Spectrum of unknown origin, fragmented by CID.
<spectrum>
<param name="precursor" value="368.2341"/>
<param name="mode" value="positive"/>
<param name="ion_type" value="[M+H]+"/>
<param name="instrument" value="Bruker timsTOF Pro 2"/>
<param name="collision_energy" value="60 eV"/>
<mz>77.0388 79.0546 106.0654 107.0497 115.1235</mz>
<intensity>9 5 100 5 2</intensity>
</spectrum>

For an [M+H]+ ion, the uncharged species has mass 368.2341 - 1.0073 = 367.2268 Da.
Elemental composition C22H29N3O2 (+2.3 ppm, RDBE 10), picked from 32 formulas within 10 ppm.
Fragment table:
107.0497 C7H7O+, loss of C15H23N3O
106.0654 C7H8N+, loss of C15H22N2O2
79.0546 C6H7+, loss of C16H23N3O2
77.0388 C6H5+, loss of C16H25N3O2; phenyl
In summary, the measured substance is CCN1CCN(Cc2ccc(NC(=O)CCOc3ccccc3)cc2)CC1, of composition C22H29N3O2.
